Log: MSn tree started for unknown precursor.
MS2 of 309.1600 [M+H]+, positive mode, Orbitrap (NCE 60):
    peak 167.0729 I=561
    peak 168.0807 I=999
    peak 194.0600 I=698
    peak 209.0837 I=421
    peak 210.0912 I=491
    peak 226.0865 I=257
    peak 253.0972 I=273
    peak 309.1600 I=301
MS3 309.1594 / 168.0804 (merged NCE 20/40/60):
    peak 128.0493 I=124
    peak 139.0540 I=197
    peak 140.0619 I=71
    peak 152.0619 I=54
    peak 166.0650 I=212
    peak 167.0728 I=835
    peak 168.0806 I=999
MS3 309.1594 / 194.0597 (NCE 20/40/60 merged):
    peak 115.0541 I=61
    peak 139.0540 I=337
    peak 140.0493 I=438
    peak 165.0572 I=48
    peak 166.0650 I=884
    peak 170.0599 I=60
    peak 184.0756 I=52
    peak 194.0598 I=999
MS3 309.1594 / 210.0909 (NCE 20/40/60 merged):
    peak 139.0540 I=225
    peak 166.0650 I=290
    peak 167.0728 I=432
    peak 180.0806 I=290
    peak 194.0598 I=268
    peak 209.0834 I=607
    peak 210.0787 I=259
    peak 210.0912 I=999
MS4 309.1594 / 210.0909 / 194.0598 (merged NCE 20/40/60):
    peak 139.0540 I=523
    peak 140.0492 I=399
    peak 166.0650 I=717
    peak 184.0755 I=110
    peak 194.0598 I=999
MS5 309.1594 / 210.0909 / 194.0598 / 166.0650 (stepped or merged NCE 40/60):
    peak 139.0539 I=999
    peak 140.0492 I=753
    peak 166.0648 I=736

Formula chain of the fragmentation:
C19H21N2O2+, minus C7H11NO2 gives C12H10N+
C19H21N2O2+, minus C6H13NO gives C13H8NO+
C19H21N2O2+, minus C5H9NO gives C14H12NO+, minus CH4 gives C13H8NO+, minus CO gives C12H8N+
FORMULA	C19H20N2O2
SMILES	CCCCNC(=O)c1cc(-c2ccc(C)o2)nc2ccccc12
